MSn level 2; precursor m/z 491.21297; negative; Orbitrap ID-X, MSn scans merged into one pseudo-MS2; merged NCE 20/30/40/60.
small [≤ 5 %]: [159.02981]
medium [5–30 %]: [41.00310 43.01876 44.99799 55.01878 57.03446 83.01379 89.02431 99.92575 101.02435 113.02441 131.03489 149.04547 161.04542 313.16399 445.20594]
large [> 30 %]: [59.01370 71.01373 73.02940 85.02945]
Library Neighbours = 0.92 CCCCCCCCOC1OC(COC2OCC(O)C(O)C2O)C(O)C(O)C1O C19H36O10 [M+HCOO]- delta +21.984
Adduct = [M+HCOO]-
Formula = C21H34O10
Diagnostic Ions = 113.02441 = hexuronic-acid or hexose ring fragment, 59.01370 = acetate or sugar cross-ring ion
Rdbe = 5
Class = Prenol lipids / Terpene glycosides
Np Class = Terpenoids > Monoterpenoids
Groups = alcohol, glycoside
Smiles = CC1(C)C2CC=C(COC3OC(COC4OCC(O)C(O)C4O)C(O)C(O)C3O)C1C2
Name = [(1S,5R)-6,6-Dimethylbicyclo[3.1.1]hept-2-en-2-yl]methyl 6-O-alpha-L-arabinopyranosyl-beta-D-glucopyranoside
Reported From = Rhodiola sacra, Rhodiola chrysanthemifolia, among others
